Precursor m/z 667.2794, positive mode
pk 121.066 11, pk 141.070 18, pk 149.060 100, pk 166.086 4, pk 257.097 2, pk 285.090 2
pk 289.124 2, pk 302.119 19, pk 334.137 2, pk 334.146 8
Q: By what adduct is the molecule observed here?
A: [2M+H]+
Q: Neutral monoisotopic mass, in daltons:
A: 333.1365
Q: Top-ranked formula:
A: C21H19NO3
Q: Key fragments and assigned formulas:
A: 334.146 C21H20NO3+, 302.119 C20H16NO2+, 149.060 C9H9O2+, 141.070 C11H9+, 121.066 C8H9O+
Q: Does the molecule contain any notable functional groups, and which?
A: ester; amide; methoxy; benzene ring
Q: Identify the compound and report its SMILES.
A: COC(=O)c1ccc(CNC(=O)Cc2ccc3ccccc3c2)cc1
Q: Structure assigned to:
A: methyl 4-{[2-(naphthalen-2-yl)acetamido]methyl}benzoate
Q: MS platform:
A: Bruker timsTOF Pro 2
Q: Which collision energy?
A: 60 eV
Q: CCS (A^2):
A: 255.8
